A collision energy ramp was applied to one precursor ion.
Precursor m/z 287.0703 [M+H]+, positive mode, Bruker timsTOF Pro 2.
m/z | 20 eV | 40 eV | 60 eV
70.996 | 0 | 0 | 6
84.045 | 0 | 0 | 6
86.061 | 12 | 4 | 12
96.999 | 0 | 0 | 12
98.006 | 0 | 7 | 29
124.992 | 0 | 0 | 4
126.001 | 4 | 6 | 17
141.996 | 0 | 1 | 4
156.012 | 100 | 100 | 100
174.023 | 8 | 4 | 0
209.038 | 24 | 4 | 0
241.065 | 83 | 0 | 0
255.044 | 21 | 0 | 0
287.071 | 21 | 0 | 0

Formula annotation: C11H14N2O5S. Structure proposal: COCc1nc(C(=O)N2CCOCC2C(=O)O)cs1.
